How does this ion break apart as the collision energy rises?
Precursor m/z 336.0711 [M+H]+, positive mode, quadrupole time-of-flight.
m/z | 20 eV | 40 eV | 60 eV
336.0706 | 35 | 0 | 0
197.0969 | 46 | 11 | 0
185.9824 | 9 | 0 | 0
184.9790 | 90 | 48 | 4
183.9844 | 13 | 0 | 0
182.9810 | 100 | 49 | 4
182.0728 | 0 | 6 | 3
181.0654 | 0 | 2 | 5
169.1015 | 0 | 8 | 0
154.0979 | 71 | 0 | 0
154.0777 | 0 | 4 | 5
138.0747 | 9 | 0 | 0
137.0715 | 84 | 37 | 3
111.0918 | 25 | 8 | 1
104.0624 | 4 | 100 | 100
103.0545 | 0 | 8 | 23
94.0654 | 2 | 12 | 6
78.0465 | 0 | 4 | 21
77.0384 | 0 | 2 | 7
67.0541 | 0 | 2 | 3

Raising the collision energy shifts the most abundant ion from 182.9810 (C8H8Br+) to 104.0624 (C8H8+).
{"formula": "C15H18BrN3O", "smiles": "CC(NC(=O)N1CCC(C#N)CC1)c1ccc(Br)cc1"}
